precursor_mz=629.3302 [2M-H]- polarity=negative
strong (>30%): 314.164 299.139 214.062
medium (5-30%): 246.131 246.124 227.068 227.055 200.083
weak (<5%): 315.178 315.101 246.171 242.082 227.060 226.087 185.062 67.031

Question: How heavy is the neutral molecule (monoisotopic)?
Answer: 315.1695
Question: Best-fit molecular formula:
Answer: C16H21N5O2
Question: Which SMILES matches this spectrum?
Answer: C(=O)(c1cc(C)nc(O)c1)N1CCN(CC)C(c2ncc[nH]2)C1
Question: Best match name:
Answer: 4-[4-ethyl-3-(1H-imidazol-2-yl)piperazine-1-carbonyl]-6-methylpyridin-2-ol
Question: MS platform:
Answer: Bruker timsTOF Pro 2
Question: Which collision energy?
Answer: 60 eV
Question: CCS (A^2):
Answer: 252.2
